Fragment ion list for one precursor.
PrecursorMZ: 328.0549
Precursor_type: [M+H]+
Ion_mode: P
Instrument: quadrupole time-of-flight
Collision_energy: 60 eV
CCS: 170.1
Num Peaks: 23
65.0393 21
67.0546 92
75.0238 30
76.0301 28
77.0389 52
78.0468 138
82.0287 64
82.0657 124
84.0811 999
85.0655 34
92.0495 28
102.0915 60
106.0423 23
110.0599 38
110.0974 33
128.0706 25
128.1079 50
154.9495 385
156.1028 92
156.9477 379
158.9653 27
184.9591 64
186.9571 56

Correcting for [M+H]+, the parent compound comes out at 328.0549 - 1.0073 = 327.0476 Da.
The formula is C14H18BrNO3 (+1.9 ppm, RDBE 6).
The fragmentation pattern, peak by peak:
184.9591 C7H6BrO+, loss of C7H13NO2
156.1028 C8H14NO2+, loss of C6H5BrO
154.9495 C6H4Br+, loss of C8H15NO3
102.0915 C5H12NO+, loss of C9H7BrO2
84.0811 C5H10N+, loss of C9H9BrO3; tetrahydropyridinium (piperidine type)
82.0657 C5H8N+, loss of C9H11BrO3
82.0287 C4H4NO+, loss of C10H15BrO2
78.0468 C6H6+, loss of C8H13BrNO3
67.0546 C5H7+, loss of C9H12BrNO3
Here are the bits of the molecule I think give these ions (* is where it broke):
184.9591 *COc1cccc(Br)c1
156.1028 *CCC(=O)N1CCCC(O)C1
154.9495 *c1cccc(Br)c1
102.0915 *N1CCCC(O)C1
In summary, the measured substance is O=C(CCOc1cccc(Br)c1)N1CCCC(O)C1, of composition C14H18BrNO3.
Stereoisomers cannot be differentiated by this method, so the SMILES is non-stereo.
